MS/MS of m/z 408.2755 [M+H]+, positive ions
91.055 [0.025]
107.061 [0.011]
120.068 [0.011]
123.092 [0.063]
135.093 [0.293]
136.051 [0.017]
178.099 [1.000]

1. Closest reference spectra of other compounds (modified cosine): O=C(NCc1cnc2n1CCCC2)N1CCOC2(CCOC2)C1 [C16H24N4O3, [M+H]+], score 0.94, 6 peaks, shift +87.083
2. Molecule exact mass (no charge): 407.2685
3. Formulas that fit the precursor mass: C24H41NS2 (+0.4 ppm), C24H33N5O (-0.7 ppm), C19H33F4N5 (+2.5 ppm), C23H38ClN3O (-5.2 ppm), C21H43ClNO2P (-9.3 ppm); 28 CHNOPSFCl formulas within 10 ppm
4. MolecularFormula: C24H33N5O
5. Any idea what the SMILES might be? O=C(NCc1cnc2n1CCCC2)N1CCC2(CCN(Cc3ccccc3)CC2)C1
6. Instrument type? Bruker timsTOF Pro 2
7. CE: 60 eV
8. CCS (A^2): 215.1
